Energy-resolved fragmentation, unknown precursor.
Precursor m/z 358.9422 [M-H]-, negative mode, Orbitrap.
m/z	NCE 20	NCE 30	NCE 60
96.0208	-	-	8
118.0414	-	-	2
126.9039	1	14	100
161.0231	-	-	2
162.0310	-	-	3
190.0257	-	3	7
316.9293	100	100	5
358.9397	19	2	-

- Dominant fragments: 126.9039 I-
- Elemental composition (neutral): C12H9IO5
- Compound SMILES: c1c(C)oc2c(I)c(O)cc(OC(C)=O)c2c1=O
